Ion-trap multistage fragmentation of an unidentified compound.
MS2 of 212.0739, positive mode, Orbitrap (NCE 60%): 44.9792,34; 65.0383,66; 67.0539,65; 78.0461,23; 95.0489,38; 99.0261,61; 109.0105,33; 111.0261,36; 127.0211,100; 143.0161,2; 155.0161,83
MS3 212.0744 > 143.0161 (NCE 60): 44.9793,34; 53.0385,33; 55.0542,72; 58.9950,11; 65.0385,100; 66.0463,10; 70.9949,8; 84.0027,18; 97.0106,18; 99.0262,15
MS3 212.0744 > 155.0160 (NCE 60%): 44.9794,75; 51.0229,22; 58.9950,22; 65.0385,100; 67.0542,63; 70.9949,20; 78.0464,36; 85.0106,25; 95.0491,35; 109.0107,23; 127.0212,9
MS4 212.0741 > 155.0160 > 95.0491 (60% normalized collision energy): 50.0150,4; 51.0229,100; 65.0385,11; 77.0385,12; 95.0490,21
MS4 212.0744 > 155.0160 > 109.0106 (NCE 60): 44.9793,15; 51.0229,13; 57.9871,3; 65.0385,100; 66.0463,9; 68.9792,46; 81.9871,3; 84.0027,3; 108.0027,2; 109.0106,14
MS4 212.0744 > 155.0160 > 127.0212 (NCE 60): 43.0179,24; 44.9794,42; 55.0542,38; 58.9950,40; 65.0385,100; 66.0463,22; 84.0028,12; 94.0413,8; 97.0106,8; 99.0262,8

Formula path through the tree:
C10H14NO2S+ -(C4H7N)-> C6H7O2S+
C10H14NO2S+ -(C3H7N)-> C7H7O2S+ -(COS)-> C6H7O+
C10H14NO2S+ -(C3H7N)-> C7H7O2S+ -(CH2O2)-> C6H5S+
C10H14NO2S+ -(C3H7N)-> C7H7O2S+ -(CO)-> C6H7OS+
Question: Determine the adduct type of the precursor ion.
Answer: [M+H]+
Question: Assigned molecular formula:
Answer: C10H13NO2S
Question: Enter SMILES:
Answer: CC(C)N1Cc2cc(C(=O)O)sc2C1
Question: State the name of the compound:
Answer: 5-Isopropyl-5,6-dihydro-4H-thieno[2,3-c]pyrrole-2-carboxylic acid
